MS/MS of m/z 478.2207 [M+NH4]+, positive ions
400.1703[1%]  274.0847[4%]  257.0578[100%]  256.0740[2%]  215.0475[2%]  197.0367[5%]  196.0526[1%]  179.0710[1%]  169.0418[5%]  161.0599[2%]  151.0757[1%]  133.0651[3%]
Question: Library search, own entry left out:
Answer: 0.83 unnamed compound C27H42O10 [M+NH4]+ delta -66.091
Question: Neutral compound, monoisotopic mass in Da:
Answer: 460.1864
Question: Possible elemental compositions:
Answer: C22H33ClO8 (+1.0 ppm), C16H31ClF6N4S (+1.4 ppm), C24H24N6O4 (+2.1 ppm), C22H32ClF2N2O2P (+2.3 ppm), C16H28F4N6O3S (-2.4 ppm); 116 CHNOPSFCl formulas within 5 ppm
Question: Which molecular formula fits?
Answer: C22H33ClO8
Question: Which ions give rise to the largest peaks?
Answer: 257.0578 C12H14ClO4+, 197.0367 C10H10ClO2+, 169.0418 C9H10ClO+
Question: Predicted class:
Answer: Prenol lipids / Monoterpenoids
Question: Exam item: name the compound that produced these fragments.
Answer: Chlorovaltrate K
Question: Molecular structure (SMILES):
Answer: CC(=O)OC1CC2C(COC(=O)CC(C)C)=COC(OC(=O)CC(C)C)C2C1(O)CCl
Question: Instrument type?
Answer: Orbitrap ID-X
Question: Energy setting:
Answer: NCE 20
